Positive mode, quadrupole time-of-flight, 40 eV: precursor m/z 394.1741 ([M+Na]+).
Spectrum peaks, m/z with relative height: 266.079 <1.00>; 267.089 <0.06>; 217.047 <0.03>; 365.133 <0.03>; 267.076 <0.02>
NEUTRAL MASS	371.1845
FORMULA	C20H25N3O4
PRECURSOR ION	C20H25N3NaO4+
SMILES	CCOc1cc2c(c3[nH]c(C(=O)N4CCC(C(N)=O)CC4)cc13)OC(C)C2
